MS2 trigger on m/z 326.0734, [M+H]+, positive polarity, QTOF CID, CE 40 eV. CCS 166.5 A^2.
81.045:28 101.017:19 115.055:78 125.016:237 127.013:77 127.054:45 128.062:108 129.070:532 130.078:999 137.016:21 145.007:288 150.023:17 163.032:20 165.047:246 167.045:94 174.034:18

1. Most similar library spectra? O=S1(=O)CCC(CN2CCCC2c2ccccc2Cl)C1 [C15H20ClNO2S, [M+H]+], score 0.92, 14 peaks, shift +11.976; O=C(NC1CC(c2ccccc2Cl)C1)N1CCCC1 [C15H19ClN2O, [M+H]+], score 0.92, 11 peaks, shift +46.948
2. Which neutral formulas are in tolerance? C17H9F2N3O2 (-0.5 ppm), C11H17ClFN3O3S (-0.6 ppm), C10H19Cl2F2NO4 (+0.6 ppm), C14H16ClN3O2S (+2.9 ppm), C9H14ClF2N7S (-8.2 ppm); 82 CHNOPSFCl formulas within 10 ppm
3. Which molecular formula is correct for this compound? C14H16ClN3O2S
4. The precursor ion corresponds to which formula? C14H17ClN3O2S+
5. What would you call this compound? 4-{[2-(4-chlorophenyl)pyrrolidin-1-yl]sulfonyl}-1-methyl-1H-imidazole
6. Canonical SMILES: Cn1cnc(S(=O)(=O)N2CCCC2c2ccc(Cl)cc2)c1
